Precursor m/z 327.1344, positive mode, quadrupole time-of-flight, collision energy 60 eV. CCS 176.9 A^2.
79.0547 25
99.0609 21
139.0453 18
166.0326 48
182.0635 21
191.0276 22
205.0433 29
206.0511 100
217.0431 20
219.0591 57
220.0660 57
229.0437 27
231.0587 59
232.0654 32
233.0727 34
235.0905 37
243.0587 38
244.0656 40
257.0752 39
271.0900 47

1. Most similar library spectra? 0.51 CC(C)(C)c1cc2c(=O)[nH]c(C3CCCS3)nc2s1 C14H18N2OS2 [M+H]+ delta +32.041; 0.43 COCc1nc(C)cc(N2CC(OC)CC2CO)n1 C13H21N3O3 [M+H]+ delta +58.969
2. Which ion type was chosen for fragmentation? [M+H]+
3. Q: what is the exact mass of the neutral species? 326.1264
4. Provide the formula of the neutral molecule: C16H20F2N2OS
5. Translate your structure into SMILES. n1c(C2CCCC(F)(F)C2)[nH]c(=O)c2cc(C(C)(C)C)sc12
6. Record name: 6-tert-butyl-2-(3,3-difluorocyclohexyl)-3H,4H-thieno[2,3-d]pyrimidin-4-one
